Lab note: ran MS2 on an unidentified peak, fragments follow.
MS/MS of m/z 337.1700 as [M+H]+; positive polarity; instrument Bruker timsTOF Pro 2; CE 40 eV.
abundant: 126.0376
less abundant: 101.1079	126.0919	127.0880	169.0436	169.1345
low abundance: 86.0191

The [M+H]+ assignment implies a neutral mass of 337.1700 - 1.0073 = 336.1627 Da.
10 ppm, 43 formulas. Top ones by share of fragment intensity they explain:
C13H25FN4O3S -1.2 ppm, 100%
C16H24N4O2S +2.2 ppm, 100%
C14H29N2O3PS -2.8 ppm, 100%
Candidate C16H24N4O2S preferred (+2.2 ppm, RDBE 7); candidates such as C13H25FN4O3S achieve the same coverage only with more heteroatom kinds.
Can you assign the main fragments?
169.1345 C9H17N2O+, loss of C7H8N2OS
169.0436 C7H9N2OS+, loss of C9H16N2O
127.0880 C6H11N2O+, loss of C10H14N2OS
126.0919 C7H12NO+, loss of C9H13N3OS
126.0376 C6H8NS+, loss of C10H17N3O2
101.1079 C5H13N2+, loss of C11H12N2O2S
Fragmentation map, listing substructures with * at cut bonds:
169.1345 *N1CCCN(C(=O)C2CC2)CC1
169.0436 *C(=O)NCc1nc(C)c(C)s1
126.0376 *Cc1nc(C)c(C)s1
101.1079 *N1CCCN(*)CC1
Best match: N(Cc1nc(C)c(C)s1)C(=O)N1CCCN(C(=O)C2CC2)CC1 [C16H24N4O2S]
